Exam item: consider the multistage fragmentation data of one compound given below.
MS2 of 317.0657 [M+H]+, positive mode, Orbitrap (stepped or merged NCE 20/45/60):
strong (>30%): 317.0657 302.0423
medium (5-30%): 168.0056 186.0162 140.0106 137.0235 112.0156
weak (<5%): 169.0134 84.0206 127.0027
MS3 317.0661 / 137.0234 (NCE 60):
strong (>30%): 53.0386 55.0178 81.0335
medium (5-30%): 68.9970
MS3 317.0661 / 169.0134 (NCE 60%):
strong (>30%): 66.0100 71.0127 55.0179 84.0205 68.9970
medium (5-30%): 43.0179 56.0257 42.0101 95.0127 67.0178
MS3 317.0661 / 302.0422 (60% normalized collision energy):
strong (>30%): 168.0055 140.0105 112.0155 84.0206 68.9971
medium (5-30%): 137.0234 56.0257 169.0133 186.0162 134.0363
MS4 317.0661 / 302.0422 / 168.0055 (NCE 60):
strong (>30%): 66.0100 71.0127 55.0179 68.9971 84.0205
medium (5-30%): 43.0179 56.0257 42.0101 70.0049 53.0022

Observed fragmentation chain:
C16H13O7+, minus CH3 gives C15H10O7+
1. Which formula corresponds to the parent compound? C16H12O7
2. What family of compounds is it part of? O-methylated flavonoids
3. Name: 6-Methoxyluteolin
4. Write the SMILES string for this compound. COc1c(O)cc2oc(-c3ccc(O)c(O)c3)cc(=O)c2c1O
